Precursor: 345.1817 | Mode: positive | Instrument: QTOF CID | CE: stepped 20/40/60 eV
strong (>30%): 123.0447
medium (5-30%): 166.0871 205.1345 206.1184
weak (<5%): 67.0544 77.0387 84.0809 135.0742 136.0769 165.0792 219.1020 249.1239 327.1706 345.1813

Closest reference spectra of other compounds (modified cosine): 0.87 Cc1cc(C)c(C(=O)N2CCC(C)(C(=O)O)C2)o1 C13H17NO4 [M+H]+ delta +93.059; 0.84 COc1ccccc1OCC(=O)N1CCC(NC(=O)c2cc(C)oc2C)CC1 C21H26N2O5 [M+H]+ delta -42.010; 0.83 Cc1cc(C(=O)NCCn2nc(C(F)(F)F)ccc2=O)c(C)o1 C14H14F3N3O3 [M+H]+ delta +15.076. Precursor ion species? [M+H]+. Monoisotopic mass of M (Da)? 344.1736. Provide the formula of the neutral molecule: C19H24N2O4. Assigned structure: Cc1cc(C)c(C(=O)NCCN(C(=O)c2oc(C)cc2C)C2CC2)o1.
